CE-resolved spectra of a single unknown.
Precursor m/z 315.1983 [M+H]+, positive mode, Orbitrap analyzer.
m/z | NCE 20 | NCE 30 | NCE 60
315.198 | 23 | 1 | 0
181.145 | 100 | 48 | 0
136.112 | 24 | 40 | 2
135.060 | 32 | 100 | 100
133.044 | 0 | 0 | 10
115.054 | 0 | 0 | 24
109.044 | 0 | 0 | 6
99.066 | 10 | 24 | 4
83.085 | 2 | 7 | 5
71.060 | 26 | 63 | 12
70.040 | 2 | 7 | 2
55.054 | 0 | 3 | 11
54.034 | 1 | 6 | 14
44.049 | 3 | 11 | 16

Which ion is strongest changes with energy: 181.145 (C9H17N4+) at the low end, 135.060 (C9H8F+) at the high end.
1. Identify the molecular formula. C18H23FN4
2. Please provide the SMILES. Fc1cccc2c1CCC2n1cc(CNC2CCCCC2)nn1
